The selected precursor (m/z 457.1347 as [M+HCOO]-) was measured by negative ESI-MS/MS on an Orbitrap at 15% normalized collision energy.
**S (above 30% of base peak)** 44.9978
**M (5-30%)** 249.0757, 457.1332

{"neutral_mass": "412.1369", "formula": "C19H24O10", "fragments": "249.0757 C13H13O5-; 44.9978 CHO2-", "smiles": "COC(=O)CCc1cc2ccoc2c(OC)c1OC1OC(CO)C(O)C(O)C1O", "name": "Cnidioside B methyl ester"}
